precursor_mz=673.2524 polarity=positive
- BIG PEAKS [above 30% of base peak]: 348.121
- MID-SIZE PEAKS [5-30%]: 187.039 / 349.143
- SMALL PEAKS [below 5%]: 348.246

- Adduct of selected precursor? [2M+Na]+
- Formula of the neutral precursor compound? C19H19NO4
- Which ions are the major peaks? 348.121 C19H19NNaO4+, 187.039 C11H7O3+
- Key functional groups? carboxylic acid; amide; methoxy; benzene ring
- SMILES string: COc1ccc(C(NC(=O)c2ccc3c(c2)CCC3)C(=O)O)cc1
- Structure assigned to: 2-[(2,3-dihydro-1H-inden-5-yl)formamido]-2-(4-methoxyphenyl)acetic acid
- Instrument: Bruker timsTOF Pro 2
- Which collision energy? 20 eV
- CCS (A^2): 266.7
